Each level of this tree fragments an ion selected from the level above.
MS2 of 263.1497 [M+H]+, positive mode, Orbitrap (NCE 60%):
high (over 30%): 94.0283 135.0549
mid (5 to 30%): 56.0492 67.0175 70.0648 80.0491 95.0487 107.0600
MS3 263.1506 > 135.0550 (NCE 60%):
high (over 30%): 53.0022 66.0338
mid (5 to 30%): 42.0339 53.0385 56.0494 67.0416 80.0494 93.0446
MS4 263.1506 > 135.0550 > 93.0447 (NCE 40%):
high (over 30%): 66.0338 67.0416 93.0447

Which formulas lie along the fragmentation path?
C13H19N4O2+ -(C6H12N2O)-> C7H7N2O+ -(C2H2O)-> C5H5N2+
- Neutral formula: C13H18N4O2
- Structure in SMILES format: Cc1ncc(C(=O)NC2(CC(N)=O)CCC2)c(C)n1
